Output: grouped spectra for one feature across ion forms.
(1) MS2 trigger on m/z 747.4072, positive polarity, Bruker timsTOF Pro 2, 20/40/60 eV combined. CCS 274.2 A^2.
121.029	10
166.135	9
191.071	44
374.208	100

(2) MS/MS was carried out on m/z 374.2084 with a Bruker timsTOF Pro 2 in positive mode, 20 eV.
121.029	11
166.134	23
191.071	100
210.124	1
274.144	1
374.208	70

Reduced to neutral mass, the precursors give 373.2000 from 747.4072 as [2M+H]+; 373.2011 from 374.2084 as [M+H]+.
Formula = C20H27N3O4
Fragments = from the [M+H]+ precursor, 191.071 C11H11O3+, 166.134 C9H16N3+, 121.029 C7H5O2+
Smiles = O=C(c1ccc(OC2CCOC2)cc1)N1CCC(N2CCCNC2=O)CC1
Name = 1-{1-[4-(oxolan-3-yloxy)benzoyl]piperidin-4-yl}-1,3-diazinan-2-one
